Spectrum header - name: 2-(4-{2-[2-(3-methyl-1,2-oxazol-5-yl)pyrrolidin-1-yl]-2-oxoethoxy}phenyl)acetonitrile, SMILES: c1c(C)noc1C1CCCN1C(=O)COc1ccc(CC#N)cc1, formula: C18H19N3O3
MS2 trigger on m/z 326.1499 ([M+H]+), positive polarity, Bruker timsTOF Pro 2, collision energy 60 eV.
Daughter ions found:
BIG PEAKS [above 30% of base peak]:
116.050 [C8H6N+] 89.039 [C7H5+]
MID-SIZE PEAKS [5-30%]:
91.055 [C7H7+] 70.065 [C4H8N+] 118.066 [C8H8N+] 146.060 [C9H8NO+] 144.056 93.058 [C6H7N+]
CCS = 167.4
